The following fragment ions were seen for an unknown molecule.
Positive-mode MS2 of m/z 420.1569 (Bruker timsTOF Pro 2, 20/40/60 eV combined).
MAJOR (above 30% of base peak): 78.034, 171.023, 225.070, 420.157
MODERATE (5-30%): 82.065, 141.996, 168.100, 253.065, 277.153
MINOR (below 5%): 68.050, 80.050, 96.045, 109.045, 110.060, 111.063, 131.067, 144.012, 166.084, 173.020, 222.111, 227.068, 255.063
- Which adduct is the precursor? [M+H]+
- Which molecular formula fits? C18H24F3N3O3S
- Annotation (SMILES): O=C(NC1CCC(C(F)(F)F)CC1)C1CCN(S(=O)(=O)c2cccnc2)CC1
